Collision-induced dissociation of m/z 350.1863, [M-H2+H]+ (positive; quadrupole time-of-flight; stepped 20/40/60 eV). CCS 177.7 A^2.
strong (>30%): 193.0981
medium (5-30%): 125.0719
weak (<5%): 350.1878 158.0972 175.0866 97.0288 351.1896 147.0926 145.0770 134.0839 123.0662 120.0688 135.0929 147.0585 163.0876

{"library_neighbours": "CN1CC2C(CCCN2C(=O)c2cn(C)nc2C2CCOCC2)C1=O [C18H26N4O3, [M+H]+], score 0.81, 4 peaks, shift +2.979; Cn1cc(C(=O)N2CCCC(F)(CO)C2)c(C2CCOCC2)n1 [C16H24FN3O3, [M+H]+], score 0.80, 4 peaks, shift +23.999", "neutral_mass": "351.1947", "formula": "C21H25N3O2", "fragments": "193.0981 C10H13N2O2+; 158.0972 C11H12N+; 125.0719 C6H9N2O+", "smiles": "CCn1ccnc1C1OCCC1C(=O)N1Cc2ccccc2C2(CC2)C1"}
